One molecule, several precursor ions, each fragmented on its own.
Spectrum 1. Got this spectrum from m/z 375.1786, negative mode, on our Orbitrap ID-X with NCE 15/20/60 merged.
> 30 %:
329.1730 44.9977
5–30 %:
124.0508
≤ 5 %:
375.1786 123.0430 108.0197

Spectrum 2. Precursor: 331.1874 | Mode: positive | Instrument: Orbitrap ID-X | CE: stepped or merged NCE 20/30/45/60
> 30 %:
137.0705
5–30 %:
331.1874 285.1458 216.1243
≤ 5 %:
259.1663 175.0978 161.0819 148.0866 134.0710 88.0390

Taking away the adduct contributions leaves 330.1804 from 375.1786 as [M+HCOO]-; 330.1801 from 331.1874 as [M+H]+.
1. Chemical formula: C16H22N6O2
2. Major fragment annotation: from the [M+H]+ precursor, 285.1458 C14H17N6O+; 216.1243 C11H14N5+; 137.0705 C7H9N2O+
3. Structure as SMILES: C1(n2cc(NC(C)=O)cn2)CCN(C(=O)c2c(C)nn(C)c2C)C1
